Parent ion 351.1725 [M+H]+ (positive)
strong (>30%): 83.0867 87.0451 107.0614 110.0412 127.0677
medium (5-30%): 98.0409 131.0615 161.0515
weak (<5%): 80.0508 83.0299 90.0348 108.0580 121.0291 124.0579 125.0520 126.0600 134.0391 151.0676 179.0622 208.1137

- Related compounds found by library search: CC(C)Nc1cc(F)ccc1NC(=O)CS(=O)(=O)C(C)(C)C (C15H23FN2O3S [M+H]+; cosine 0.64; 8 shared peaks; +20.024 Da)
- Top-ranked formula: C18H23FN2O4
- How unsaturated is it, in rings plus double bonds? 8
- Structure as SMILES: O=C(Nc1cc(NC(=O)C2COCCO2)ccc1F)C1CCCCC1
- Name: N-(3-cyclohexaneamido-4-fluorophenyl)-1,4-dioxane-2-carboxamide
- Instrument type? Bruker timsTOF Pro 2
- Which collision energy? 60 eV
- CCS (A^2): 189.4
